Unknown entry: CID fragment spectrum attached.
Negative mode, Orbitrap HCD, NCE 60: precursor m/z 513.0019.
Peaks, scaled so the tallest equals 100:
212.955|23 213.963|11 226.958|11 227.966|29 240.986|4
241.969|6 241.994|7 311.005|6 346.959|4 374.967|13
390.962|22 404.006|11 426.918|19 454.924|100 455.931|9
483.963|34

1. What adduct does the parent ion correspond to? [M-H]-
2. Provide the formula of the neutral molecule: C18H18N4O6S4
3. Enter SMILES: CCn1c(=NN=c2sc3cc(S(=O)(=O)O)ccc3n2CC)sc2cc(S(=O)(=O)O)ccc21
4. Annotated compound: ABTS
